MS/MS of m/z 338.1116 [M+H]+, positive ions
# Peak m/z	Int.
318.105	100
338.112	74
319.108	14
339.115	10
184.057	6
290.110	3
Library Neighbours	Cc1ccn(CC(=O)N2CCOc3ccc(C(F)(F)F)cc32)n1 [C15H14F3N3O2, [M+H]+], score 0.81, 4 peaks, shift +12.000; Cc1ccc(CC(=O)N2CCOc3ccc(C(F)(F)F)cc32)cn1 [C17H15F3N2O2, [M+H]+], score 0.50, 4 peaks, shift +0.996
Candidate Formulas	C7H16F4N7O2P (+1.2 ppm), C16H14F3N3O2 (+1.5 ppm), C13H15F4N3O3 (-1.9 ppm), C15H25Cl2NOS (+2.8 ppm); 72 CHNOPSFCl formulas within 10 ppm
Formula	C16H14F3N3O2
Fragments	318.105 C16H14F2N3O2+, 290.110 C15H14F2N3O+, 184.057 C9H8F2NO+
Smiles	n1cncc(C(C)C(=O)N2CCOc3ccc(C(F)(F)F)cc32)c1
Instrument	Bruker timsTOF Pro 2
Collision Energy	20 eV
Ccs	177.0
